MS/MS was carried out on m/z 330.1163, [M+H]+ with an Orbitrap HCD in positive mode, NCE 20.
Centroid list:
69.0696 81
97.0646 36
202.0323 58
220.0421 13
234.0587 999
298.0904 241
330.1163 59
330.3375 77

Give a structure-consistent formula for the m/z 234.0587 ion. C12H12NO2S+. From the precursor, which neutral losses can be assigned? CH4O (methanol) to 298.0904. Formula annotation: C18H19NO3S. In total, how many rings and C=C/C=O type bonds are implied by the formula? 10. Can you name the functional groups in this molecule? ester; amide; methoxy; benzene ring; thiophene. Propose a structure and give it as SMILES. COC(=O)c1cc(-c2ccccc2)sc1NC(=O)C1CCCC1.
